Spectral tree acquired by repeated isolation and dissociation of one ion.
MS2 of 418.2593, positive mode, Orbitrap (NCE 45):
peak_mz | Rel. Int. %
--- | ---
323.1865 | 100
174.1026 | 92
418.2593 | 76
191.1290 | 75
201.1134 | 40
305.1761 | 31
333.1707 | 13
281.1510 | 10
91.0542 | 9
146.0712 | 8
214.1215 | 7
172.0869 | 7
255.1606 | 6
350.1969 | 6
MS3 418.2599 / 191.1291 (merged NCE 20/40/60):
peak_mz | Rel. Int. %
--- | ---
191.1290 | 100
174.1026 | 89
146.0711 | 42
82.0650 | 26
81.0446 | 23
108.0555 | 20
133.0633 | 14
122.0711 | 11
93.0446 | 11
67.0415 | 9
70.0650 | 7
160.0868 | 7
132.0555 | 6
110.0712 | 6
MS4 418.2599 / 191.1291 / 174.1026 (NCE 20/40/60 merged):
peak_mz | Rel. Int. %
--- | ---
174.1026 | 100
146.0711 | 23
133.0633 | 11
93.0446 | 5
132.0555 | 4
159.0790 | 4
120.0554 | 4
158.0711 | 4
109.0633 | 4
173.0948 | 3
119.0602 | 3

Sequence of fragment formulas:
C25H32N5O+, minus C15H17NO gives C10H15N4+, minus H3N gives C10H12N3+
Question: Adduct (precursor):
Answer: [M+H]+
Question: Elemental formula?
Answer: C25H31N5O
Question: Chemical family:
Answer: Organoheterocyclic compounds / Piperidines
Question: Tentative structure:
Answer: O=C(CCc1ccccc1)N1CCCC2(C1)Nc1cccnc1N=C2NC1CCCC1
